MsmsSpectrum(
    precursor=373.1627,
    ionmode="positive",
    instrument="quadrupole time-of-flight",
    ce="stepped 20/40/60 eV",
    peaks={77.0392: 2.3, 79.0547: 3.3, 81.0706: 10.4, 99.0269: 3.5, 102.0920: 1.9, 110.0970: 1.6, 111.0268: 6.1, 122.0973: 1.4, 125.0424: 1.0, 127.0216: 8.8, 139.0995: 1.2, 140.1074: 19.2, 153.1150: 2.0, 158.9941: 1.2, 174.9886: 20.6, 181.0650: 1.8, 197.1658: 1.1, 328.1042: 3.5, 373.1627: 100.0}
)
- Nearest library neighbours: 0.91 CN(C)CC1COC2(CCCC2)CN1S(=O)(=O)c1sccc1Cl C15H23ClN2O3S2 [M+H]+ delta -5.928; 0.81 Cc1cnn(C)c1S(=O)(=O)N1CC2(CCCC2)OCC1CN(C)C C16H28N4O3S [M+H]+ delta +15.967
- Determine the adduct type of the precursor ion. [M+H]+
- Calc. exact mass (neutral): 372.1541
- Formula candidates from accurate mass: C16H24F4O5 (-1.5 ppm), C14H27ClF2N4OS (-2.1 ppm), C17H20N6O4 (+2.2 ppm), C13H25FN2O9 (+2.7 ppm), C17H28N2O3S2 (+3.5 ppm); 88 CHNOPSFCl formulas within 10 ppm
- Molecular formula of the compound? C17H28N2O3S2
- Ring/double-bond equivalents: 5
- Notes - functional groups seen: tertiary amine; sulfonamide; morpholine; thiophene
- SMILES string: Cc1cc(C)c(S(=O)(=O)N2CC3(CCCC3)OCC2CN(C)C)s1
